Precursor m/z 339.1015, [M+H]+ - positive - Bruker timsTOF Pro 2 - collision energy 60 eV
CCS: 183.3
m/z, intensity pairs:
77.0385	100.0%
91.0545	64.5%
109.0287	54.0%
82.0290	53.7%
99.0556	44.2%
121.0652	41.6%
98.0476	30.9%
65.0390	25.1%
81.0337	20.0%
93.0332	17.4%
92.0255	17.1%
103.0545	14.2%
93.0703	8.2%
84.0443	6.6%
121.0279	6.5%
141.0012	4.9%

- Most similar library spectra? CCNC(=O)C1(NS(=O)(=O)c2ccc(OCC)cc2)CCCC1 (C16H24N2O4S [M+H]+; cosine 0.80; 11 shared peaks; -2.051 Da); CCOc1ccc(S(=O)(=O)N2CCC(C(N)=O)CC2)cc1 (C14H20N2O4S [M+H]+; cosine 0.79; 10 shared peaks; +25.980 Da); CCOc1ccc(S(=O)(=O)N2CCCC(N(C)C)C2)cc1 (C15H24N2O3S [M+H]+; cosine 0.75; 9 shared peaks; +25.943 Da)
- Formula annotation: C15H18N2O5S
- Formula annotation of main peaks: 91.0545 C7H7+, 82.0290 C4H4NO+, 77.0385 C6H5+
- What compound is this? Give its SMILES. CCOc1ccc(S(=O)(=O)C(C)C(=O)Nc2cc(C)no2)cc1
- Name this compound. 2-(4-ethoxybenzenesulfonyl)-N-(3-methyl-1,2-oxazol-5-yl)propanamide
